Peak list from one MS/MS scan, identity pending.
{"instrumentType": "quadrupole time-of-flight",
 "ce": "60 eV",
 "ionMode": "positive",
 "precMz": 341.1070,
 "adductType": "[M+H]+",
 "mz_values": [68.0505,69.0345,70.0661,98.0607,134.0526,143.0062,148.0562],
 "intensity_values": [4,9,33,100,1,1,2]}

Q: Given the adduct [M+H]+, what is the neutral mass? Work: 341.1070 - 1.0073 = 340.0997 Da.
Mass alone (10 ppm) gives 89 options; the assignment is C16H18ClFN2O3, error +2.1 ppm, RDBE 8.
Here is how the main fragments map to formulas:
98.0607 C5H8NO+, loss of C11H11ClFNO2
70.0661 C4H8N+, loss of C12H11ClFNO3; pyrrolinium (proline/pyrrolidine immonium)
69.0345 C4H5O+, loss of C12H14ClFN2O2
68.0505 C4H6N+, loss of C12H13ClFNO3
Annotated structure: 1-{2-[2-(2-chloro-4-fluorophenyl)morpholin-4-yl]-2-oxoethyl}pyrrolidin-2-one (C16H18ClFN2O3), O=C1CCCN1CC(=O)N1CCOC(c2ccc(F)cc2Cl)C1
